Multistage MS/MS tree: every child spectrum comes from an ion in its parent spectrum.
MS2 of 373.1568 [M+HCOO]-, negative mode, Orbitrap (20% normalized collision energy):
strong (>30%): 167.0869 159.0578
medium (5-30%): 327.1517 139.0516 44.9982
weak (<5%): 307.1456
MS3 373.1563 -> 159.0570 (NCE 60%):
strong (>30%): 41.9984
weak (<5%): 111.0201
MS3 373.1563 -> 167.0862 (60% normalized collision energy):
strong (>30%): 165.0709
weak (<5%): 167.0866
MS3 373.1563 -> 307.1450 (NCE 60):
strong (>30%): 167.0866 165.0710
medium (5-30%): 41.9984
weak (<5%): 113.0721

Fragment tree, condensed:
C20H22FN2O4- -(C14H14O2)-> C6H8FN2O2-
C20H22FN2O4- -(C7H11FN2O4)-> C13H11-
C20H22FN2O4- -(CH3FO2)-> C19H19N2O2-
1. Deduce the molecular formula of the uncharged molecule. C19H21FN2O2
2. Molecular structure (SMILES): CC(NC(=O)C(c1ccccc1)c1ccccc1)C(=O)NCCF
